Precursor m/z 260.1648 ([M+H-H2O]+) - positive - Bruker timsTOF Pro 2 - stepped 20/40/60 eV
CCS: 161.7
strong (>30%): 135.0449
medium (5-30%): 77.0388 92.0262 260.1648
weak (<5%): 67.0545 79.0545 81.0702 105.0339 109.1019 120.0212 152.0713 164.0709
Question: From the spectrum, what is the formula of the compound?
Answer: C16H23NO3
Question: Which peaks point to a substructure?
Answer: 135.0449 = methylenedioxybenzyl or methoxybenzoyl; 77.0388 = phenyl
Question: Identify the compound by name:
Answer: N-[(1-hydroxycycloheptyl)methyl]-2-methoxybenzamide
Question: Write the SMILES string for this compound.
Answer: COc1ccccc1C(=O)NCC1(O)CCCCCC1
